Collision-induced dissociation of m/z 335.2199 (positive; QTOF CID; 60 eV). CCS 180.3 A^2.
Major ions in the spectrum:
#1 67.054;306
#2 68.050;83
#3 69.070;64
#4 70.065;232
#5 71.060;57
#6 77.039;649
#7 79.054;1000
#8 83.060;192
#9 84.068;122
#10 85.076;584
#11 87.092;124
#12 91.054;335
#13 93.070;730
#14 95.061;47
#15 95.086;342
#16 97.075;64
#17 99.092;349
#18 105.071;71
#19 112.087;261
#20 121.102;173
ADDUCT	[M+H]+
FORMULA	C16H26N6O2
SMILES	C1CCCC(CCC(=O)N2CCN(C(=O)Cn3cnnn3)CC2)C1
